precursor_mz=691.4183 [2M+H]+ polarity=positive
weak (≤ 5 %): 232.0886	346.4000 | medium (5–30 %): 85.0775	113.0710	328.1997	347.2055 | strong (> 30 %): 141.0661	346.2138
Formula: C19H27N3O3
Fragments: 346.2138 C19H28N3O3+; 141.0661 C6H9N2O2+; 113.0710 C5H9N2O+; 85.0775 C4H9N2+
Smiles: Cc1ccc(C)c(C2CN(C(=O)CN3CCNCC3=O)C(C)CO2)c1
Instrument: Bruker timsTOF Pro 2
Collision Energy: stepped 20/40/60 eV
Ccs: 267.5
